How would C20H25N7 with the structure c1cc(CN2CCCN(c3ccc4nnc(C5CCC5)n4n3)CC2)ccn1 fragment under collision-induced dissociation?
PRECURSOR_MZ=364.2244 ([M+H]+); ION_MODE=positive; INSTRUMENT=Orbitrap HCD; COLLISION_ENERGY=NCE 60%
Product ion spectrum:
336.1930 100
80.0493 75
214.1088 53
133.0759 37
147.0664 34
202.1087 29
188.0930 29
174.0775 24
